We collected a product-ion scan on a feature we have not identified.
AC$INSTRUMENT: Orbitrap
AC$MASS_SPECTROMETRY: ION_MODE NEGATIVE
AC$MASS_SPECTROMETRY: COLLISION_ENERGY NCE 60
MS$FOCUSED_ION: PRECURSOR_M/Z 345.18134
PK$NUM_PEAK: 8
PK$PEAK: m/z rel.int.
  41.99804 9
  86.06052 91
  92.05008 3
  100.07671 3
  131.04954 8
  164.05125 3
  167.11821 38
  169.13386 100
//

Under [M-H]-, neutral M equals 345.18134 + 1.0073 = 346.1886 Da.
Only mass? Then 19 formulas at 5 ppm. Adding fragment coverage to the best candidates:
C13H27N6O3P +1.1 ppm, 99%
C17H28F2N2OS -1.2 ppm, 100%
C19H26N2O4 -1.9 ppm, 99%
C12H23FN8O3 +2.6 ppm, 100%
C12H26N8O2S -3.8 ppm, 99%
Result: C19H26N2O4 (-1.9 ppm, RDBE 8). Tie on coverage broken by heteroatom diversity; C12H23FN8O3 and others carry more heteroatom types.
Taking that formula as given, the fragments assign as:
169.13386 C9H17N2O-, loss of C10H8O3
167.11821 C9H15N2O-, loss of C10H10O3
131.04954 C9H7O-, loss of C10H18N2O3
86.06052 C4H8NO-, loss of C15H17NO3
41.99804 CNO-, loss of C18H25NO3; cyanate
Possible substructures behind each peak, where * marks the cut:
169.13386 *N1CCCC(NC(=O)C(C)C)C1
167.11821 *N1CCCC(NC(=O)C(C)C)C1
86.06052 *NC(=O)C(C)C
The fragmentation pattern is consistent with C1C(NC(=O)C(C)C)CCCN1C(=O)CCc1ccccc1C(=O)O, formula C19H26N2O4.
